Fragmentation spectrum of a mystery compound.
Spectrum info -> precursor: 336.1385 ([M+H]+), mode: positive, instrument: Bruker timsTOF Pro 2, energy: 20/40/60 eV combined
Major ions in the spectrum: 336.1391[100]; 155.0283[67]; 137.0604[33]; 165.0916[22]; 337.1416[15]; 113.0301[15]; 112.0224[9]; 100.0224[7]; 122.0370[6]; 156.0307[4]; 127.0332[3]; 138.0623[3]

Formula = C16H21N3O3S
Smiles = CCOc1ccc(CNC(=O)NCc2scnc2C)cc1OC
